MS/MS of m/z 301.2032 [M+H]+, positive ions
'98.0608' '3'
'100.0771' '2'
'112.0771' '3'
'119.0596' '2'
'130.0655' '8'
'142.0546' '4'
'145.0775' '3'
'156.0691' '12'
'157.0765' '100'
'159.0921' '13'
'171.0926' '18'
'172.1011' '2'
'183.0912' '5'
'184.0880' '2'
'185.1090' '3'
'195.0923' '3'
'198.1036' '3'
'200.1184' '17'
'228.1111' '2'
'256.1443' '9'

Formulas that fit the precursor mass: C17H24N4O (+3.0 ppm), C16H29ClN2O (-3.1 ppm), C11H26F2N4O3 (-4.6 ppm), C16H28O5 (+7.5 ppm); 11 CHNOPSFCl formulas within 10 ppm. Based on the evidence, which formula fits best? C17H24N4O. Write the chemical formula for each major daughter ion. 256.1443 C15H18N3O+, 200.1184 C12H14N3+, 183.0912 C12H11N2+, 171.0926 C11H11N2+, 159.0921 C10H11N2+, 157.0765 C10H9N2+, 156.0691 C10H8N2+, 142.0546 C9H6N2+. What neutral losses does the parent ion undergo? C2H7N (dimethylamine or ethylamine) to 256.1443. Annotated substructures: tertiary amine, benzene ring, morpholine. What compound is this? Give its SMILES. Cc1nc2ccccc2nc1CN1CCOC(CN(C)C)C1. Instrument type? Bruker timsTOF Pro 2. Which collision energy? 40 eV. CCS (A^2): 169.0.
